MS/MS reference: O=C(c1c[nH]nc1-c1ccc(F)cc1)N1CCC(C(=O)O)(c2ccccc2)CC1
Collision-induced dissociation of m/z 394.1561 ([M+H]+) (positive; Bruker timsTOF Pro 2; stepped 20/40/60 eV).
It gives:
394.1567: 218 C22H21FN3O3+
348.1508: 49 C21H19FN3O+
206.1180: 325 C12H16NO2+
189.0463: 999 C10H6FN2O+
188.1075: 32 C12H14NO+
162.0353: 189
160.1124: 165 C11H14N+
134.0404: 97
CCS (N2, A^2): 192.8
